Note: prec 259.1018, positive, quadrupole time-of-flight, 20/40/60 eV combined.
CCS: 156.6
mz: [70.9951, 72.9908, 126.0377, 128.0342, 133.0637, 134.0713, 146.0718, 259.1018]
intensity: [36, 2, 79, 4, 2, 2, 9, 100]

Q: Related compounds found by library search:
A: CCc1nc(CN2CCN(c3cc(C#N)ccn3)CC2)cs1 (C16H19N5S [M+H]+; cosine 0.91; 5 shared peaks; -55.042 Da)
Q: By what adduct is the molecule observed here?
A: [M+H]+
Q: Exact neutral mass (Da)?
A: 258.0939
Q: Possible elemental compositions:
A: C9H17ClF2N2O2 (-0.5 ppm), C13H14N4S (+2.3 ppm), C12H19ClN2S (-4.7 ppm), C9H14N4O5 (-7.3 ppm), C15H15ClN2 (+8.3 ppm); 24 CHNOPSFCl formulas within 10 ppm
Q: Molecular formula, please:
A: C13H14N4S
Q: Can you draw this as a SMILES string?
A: CCc1nc(CNc2nc3ccccc3[nH]2)cs1
